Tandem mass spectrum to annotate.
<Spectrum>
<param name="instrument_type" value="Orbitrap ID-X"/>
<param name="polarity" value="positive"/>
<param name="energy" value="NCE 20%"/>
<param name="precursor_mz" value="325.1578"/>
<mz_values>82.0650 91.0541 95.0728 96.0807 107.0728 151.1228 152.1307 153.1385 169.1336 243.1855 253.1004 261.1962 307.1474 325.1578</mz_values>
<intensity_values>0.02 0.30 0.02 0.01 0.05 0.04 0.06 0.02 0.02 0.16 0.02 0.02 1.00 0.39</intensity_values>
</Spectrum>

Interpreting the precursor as [M+H]+ gives M = 325.1578 - 1.0073, i.e. 324.1505 Da.
Candidates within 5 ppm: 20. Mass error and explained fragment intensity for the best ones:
C16H24N2O3S -0.7 ppm, 100%
C14H18F2N6O -1.5 ppm, 90%
C16H21F5O -2.3 ppm, 76%
C24H20O -2.8 ppm, 75%
C9H24N8OS2 -2.9 ppm, 71%
Formula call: C16H24N2O3S | -0.7 ppm | RDBE 6
Candidate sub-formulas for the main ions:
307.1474 C16H23N2O2S+, loss of water (H2O)
152.1307 C9H16N2+, loss of C7H9O3S
151.1228 C9H15N2+, loss of C7H10O3S
107.0728 C7H9N+, loss of C9H16NO3S
91.0541 C7H7+, loss of C9H18N2O3S; benzyl/tropylium
Suggested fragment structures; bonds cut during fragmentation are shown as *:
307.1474 *C(CN1CCN(S(=O)(=O)Cc2ccccc2)CC1)C1CC1
152.1307 *C(CN1CCN(*)CC1)C1CC1
151.1228 *C(CN1CCN(*)CC1)C1CC1
91.0541 *Cc1ccccc1
Structure: C(O)(CN1CCN(S(=O)(=O)Cc2ccccc2)CC1)C1CC1 (C16H24N2O3S).
